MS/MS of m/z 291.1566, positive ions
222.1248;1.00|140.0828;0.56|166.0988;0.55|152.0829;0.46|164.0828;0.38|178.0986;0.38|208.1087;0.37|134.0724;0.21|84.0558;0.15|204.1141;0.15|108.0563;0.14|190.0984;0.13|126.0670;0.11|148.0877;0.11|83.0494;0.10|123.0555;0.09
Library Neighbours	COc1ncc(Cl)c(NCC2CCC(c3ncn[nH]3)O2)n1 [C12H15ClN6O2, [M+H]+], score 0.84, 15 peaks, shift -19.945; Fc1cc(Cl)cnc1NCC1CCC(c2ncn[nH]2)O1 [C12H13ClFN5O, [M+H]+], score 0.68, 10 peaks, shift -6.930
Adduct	[M+H]+
Neutral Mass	290.1491
Formula	C13H18N6O2
Fragments	222.1248 C11H16N3O2+; 208.1087 C10H14N3O2+; 178.0986 C9H12N3O+; 166.0988 C8H12N3O+; 164.0828 C8H10N3O+; 152.0829 C7H10N3O+; 140.0828 C6H10N3O+; 134.0724 C7H8N3+
Groups	methoxy, pyrimidine
Smiles	COc1nc(C)cc(NCC2CCC(c3ncn[nH]3)O2)n1
Instrument	Bruker timsTOF Pro 2
Collision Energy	40 eV
Ccs	164.9
